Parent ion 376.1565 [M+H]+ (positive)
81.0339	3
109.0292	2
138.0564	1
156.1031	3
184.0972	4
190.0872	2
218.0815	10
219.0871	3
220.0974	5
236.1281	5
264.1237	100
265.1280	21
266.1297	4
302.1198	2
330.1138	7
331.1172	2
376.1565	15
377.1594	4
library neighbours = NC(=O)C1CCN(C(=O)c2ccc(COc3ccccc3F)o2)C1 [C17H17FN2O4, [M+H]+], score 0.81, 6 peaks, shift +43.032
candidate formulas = C20H22FNO5 (+2.7 ppm), C21H23F2NOS (+6.3 ppm), C9H24ClFN9O2P (+7.8 ppm), C14H27F2NO6S (-9.3 ppm); 90 CHNOPSFCl formulas within 10 ppm
formula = C20H22FNO5
fragments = 330.1138 C18H17FNO4+; 236.1281 C13H18NO3+; 218.0815 C12H12NO3+; 184.0972 C9H14NO3+; 156.1031 C8H14NO2+; 81.0339 C5H5O+
neutral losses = C2H6O (ethanol) to 330.1138
smiles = CCOC(=O)C1CCCN(C(=O)c2ccc(COc3ccc(F)cc3)o2)C1
instrument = Bruker timsTOF Pro 2
collision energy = 20 eV
ccs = 186.6
